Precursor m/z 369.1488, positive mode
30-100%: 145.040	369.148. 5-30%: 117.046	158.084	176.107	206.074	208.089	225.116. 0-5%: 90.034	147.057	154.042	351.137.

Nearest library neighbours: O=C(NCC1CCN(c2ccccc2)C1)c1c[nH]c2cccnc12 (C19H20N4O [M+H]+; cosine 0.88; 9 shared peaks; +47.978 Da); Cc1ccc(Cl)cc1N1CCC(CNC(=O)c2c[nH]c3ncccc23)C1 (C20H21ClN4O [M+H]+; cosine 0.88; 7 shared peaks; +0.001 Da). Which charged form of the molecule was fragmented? [M+H]+. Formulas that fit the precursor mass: C19H26Cl2N2O (-1.9 ppm), C20H21ClN4O (+3.1 ppm), C8H23F3N8OS2 (+7.3 ppm), C23H19F3O (+7.4 ppm); 95 CHNOPSFCl formulas within 10 ppm. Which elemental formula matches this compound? C20H21ClN4O. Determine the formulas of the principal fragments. 225.116 C12H18ClN2+; 208.089 C12H15ClN+; 145.040 C8H5N2O+. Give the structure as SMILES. Cc1ccc(Cl)cc1N1CCC(CNC(=O)c2c[nH]c3cccnc23)C1. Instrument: Bruker timsTOF Pro 2. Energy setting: 20/40/60 eV combined.
